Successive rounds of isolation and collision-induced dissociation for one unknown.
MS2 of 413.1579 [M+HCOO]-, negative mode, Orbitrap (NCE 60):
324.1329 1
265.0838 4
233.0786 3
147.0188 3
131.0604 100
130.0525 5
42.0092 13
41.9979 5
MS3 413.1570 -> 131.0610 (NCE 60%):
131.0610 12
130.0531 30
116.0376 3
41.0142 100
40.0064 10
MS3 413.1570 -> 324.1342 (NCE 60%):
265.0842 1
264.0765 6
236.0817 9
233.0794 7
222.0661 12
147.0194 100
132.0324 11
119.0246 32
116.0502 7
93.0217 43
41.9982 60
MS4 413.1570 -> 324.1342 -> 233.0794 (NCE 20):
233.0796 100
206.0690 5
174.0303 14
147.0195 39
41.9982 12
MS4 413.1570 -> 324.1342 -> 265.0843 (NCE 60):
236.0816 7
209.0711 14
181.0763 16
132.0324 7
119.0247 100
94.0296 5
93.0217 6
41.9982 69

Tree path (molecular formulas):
C19H21N6O5- -(C11H14N4O5)-> C8H7N2-
So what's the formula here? C18H20N6O3
Please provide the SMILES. COCCOc1cc(C(=O)NCc2nnnn2-c2ccc(C)cc2)ccn1
